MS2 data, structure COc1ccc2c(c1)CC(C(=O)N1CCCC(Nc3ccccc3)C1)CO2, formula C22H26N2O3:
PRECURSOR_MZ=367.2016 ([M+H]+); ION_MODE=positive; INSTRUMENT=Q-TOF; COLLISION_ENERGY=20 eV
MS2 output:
strong (>30%): 84.0817 [C5H10N+] 274.1446 [C16H20NO3+] 367.2026 [C22H27N2O3+]
weak (<5%): 163.0763 [C10H11O2+]
Ion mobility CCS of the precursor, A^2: 183.3
